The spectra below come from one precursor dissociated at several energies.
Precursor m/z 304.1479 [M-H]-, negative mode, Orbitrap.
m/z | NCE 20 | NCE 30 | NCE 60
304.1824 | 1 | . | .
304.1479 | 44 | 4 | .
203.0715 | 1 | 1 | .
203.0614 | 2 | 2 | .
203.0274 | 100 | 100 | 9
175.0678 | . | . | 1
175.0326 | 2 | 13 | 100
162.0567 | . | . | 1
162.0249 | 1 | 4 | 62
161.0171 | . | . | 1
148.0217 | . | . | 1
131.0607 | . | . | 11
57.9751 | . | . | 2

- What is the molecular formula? C16H23N3OS
- Deduced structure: Cc1ccc2nc(SCC(=O)N(C(C)C)C(C)C)[nH]c2c1
